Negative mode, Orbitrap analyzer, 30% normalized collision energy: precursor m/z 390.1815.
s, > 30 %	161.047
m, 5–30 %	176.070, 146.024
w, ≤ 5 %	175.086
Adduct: [M-H]-
Candidate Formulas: C15H26F5N3O3 (-1.7 ppm), C23H25N3O3 (-2.1 ppm), C16H30F4NO3P (-3.0 ppm); 37 CHNOPSFCl formulas within 5 ppm
Formula: C23H25N3O3
Fragments: 176.070 C10H10NO2-
Smiles: CCC1=Nc2ccccc2N=C(NC(=O)C2CC2)C1c1ccc(OC)c(OC)c1
